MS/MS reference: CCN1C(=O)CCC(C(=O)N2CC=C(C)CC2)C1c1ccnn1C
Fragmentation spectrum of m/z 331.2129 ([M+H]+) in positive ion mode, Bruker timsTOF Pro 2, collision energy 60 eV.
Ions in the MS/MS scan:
M/Z rel_int
77.039 0.129
79.055 0.365
80.050 0.121
81.070 0.302
82.065 1.000
83.061 0.231
92.050 0.172
95.050 0.144
96.081 0.271
133.077 0.140
135.093 0.141
147.056 0.479
Collision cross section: 182.3
